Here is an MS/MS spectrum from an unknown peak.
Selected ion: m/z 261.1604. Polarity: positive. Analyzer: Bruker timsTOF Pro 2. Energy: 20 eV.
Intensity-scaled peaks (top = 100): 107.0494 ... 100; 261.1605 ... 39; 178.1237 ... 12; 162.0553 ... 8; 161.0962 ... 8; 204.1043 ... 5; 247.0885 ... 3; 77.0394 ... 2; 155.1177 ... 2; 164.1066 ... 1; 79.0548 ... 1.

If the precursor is [M+H]+, then M = 261.1604 - 1.0073 = 260.1531 Da.
My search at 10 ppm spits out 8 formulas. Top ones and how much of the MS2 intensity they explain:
C15H20N2O2 +2.5 ppm, 98%
C10H21ClN6 +5.8 ppm, 92%
C8H17FN8O +8.4 ppm, 94%
Evidence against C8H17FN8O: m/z 204.1043 is matched only by C12H14NO2+ from C15H20N2O2.
Fragment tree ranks C15H20N2O2 first (+2.5 ppm, RDBE 7).
What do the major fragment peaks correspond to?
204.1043 C12H14NO2+, loss of C3H7N
178.1237 C11H16NO+, loss of C4H5NO
162.0553 C9H8NO2+, loss of C6H13N
161.0962 C11H13O+, loss of C4H8N2O
107.0494 C7H7O+, loss of C8H14N2O
These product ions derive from O=C(NC1CC1)N(Cc1cccc(O)c1)CC1CC1, molecular formula C15H20N2O2.
